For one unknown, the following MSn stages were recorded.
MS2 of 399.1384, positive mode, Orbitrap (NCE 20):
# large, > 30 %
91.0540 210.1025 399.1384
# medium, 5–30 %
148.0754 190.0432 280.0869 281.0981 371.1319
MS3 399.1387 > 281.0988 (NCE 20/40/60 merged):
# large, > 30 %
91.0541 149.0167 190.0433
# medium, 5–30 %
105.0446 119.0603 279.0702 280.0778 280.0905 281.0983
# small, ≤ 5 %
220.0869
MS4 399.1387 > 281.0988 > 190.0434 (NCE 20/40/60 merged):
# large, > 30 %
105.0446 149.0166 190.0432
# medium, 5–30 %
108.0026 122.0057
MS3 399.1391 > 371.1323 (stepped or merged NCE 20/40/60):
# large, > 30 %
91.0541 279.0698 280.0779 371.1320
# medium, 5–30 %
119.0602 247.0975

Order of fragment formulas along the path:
C22H19N6S+ -(C6H4N3)-> C16H15N3S+ -(C7H7)-> C9H8N3S+
C22H19N6S+ -(N2)-> C22H19N4S+
Adduct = [M+H]+
Formula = C22H18N6S
Smiles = c1ccc(CSc2nnc(Cn3nnc4ccccc43)n2-c2ccccc2)cc1
